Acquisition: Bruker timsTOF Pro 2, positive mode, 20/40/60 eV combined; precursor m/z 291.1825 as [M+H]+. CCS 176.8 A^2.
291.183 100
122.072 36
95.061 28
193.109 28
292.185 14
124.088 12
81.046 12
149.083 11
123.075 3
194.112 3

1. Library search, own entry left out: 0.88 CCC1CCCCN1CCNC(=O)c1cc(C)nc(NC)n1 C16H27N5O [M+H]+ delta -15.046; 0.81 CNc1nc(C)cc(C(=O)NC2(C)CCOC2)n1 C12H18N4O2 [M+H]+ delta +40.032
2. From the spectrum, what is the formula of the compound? C15H22N4O2
3. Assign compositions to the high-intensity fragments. 193.109 C9H13N4O+; 149.083 C7H9N4+; 124.088 C6H10N3+; 122.072 C6H8N3+; 95.061 C5H7N2+
4. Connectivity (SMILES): CNc1nc(C)cc(C(=O)N2CCOC3CCCCC32)n1
5. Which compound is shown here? N,4-dimethyl-6-(octahydro-2H-1,4-benzoxazine-4-carbonyl)pyrimidin-2-amine
